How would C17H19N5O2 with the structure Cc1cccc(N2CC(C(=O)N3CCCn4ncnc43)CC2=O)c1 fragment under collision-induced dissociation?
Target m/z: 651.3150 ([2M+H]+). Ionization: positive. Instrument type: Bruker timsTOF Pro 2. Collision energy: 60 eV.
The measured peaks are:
LARGE [> 30 %]:
120.081 [C8H10N+] 125.083 [C5H9N4+] 179.093 [C8H11N4O+] 202.087 [C12H12NO2+]
MEDIUM [5–30 %]:
207.089 [C9H11N4O2+]
CCS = 250.6
